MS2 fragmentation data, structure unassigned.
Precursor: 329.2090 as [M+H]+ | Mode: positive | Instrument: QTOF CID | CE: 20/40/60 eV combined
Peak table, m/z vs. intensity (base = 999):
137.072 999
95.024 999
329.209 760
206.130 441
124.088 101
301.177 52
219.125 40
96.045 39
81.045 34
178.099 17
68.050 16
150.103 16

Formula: C17H24N6O
Smiles: CCCn1cc(C(=O)N2CCC(N(C)Cc3ncccn3)C2)cn1
Name: N-methyl-1-(1-propyl-1H-pyrazole-4-carbonyl)-N-[(pyrimidin-2-yl)methyl]pyrrolidin-3-amine
